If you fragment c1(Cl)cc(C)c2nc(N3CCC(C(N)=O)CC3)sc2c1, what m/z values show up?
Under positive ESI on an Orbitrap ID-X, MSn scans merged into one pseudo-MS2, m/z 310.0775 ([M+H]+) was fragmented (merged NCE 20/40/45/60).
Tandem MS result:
│ ProductMz │ relative abundance │ ion │
│ 55.0542 │ 35 │ C4H7+ │
│ 121.0106 │ 68 │  │
│ 122.0184 │ 40 │  │
│ 148.0215 │ 185 │ C8H6NS+ │
│ 149.0293 │ 97 │ C8H7NS+ │
│ 182.9905 │ 60 │  │
│ 183.9983 │ 320 │ C8H7ClNS+ │
│ 211.0092 │ 733 │ C9H8ClN2S+ │
│ 237.0249 │ 182 │ C11H10ClN2S+ │
│ 265.0561 │ 451 │ C13H14ClN2S+ │
│ 293.0510 │ 247 │ C14H14ClN2OS+ │
│ 310.0773 │ 999 │ C14H17ClN3OS+ │
